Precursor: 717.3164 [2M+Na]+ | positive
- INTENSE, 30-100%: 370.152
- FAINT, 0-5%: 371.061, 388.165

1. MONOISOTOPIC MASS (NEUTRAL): 347.1634
2. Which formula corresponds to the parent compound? C21H21N3O2
3. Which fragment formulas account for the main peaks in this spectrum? 370.152 C21H21N3NaO2+
4. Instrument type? Bruker timsTOF Pro 2
5. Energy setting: 20 eV
6. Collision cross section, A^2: 265.3
